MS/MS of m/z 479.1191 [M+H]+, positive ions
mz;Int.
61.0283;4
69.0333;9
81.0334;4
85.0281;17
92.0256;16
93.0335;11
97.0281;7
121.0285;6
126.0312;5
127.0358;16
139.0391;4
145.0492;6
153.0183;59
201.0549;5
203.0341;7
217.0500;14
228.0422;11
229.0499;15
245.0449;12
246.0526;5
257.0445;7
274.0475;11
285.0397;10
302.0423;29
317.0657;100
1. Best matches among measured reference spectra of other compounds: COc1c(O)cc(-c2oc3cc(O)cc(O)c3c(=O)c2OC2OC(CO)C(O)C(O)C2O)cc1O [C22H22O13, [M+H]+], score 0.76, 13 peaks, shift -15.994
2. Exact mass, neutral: 478.1111
3. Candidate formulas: C19H22F3N2O7P (+0.3 ppm), C22H22O12 (+1.5 ppm), C18H27ClF4N2O2S2 (-4.3 ppm); 216 CHNOPSFCl formulas within 5 ppm
4. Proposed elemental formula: C22H22O12
5. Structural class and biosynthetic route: Shikimates and Phenylpropanoids / Flavonoids / Flavonols
6. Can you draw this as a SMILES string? COc1cc(-c2oc3cc(O)cc(O)c3c(=O)c2OC2OC(CO)C(O)C(O)C2O)ccc1O
7. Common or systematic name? isorhamnetin-3-O-glucoside
8. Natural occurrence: Ginkgo biloba, Brassica rapa, Anthyllis onobrychoides, among others
9. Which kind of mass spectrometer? Orbitrap ID-X, MSn scans merged into one pseudo-MS2
10. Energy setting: stepped or merged NCE 15/20/40/60
